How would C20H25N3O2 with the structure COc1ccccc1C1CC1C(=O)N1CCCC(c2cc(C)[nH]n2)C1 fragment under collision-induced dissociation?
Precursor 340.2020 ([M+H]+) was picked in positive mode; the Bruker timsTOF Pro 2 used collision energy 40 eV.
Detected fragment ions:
weak (≤ 5 %): 119.0857 [C9H11+], 127.0545 [C10H7+], 143.0495 [C10H7O+], 192.1136 [C10H14N3O+]
medium (5–30 %): 70.0657 [C4H8N+], 91.0546 [C7H7+], 95.0606 [C5H7N2+], 97.0763 [C5H9N2+], 115.0545 [C9H7+], 117.0702 [C9H9+], 132.0574 [C7H6N3+], 137.1075 [C8H13N2+], 144.0570 [C8H6N3+], 149.1076 [C9H13N2+], 157.0655 [C11H9O+], 164.1186 [C9H14N3+]
strong (> 30 %): 147.0809 [C10H11O+], 160.0523 [C8H6N3O+], 166.1344 [C9H16N3+], 175.0758 [C11H11O2+]
